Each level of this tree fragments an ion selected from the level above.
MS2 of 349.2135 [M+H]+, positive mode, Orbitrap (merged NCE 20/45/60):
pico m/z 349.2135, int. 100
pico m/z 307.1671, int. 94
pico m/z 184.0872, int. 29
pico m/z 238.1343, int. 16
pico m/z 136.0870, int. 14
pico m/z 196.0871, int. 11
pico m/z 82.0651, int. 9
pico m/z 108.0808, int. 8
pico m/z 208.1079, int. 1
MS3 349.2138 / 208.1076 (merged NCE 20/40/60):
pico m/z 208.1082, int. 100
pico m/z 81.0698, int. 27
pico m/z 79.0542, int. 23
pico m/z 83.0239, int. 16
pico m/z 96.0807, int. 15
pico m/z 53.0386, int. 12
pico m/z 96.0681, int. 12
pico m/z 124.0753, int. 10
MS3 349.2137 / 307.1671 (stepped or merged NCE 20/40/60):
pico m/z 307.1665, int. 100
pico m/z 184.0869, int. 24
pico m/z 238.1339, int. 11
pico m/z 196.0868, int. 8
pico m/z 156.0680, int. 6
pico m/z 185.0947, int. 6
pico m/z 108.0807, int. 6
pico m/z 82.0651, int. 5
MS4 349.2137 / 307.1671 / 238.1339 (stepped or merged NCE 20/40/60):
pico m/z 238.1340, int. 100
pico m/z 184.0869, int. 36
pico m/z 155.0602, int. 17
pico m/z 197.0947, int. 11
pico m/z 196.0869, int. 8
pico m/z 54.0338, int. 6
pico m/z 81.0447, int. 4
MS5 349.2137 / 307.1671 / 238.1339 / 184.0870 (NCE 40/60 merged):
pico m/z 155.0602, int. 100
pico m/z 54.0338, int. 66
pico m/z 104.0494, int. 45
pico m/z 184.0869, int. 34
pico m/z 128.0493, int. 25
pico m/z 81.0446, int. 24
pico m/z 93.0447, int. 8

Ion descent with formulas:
C20H25N6+, minus C3H6 gives C17H19N6+, minus C2H3N3 gives C15H16N3+, minus C4H6 gives C11H10N3+
Assigned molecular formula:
C20H24N6
Candidate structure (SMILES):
CC(C)n1cnnc1C1CCN(c2ccnc(-c3ccccc3)n2)CC1
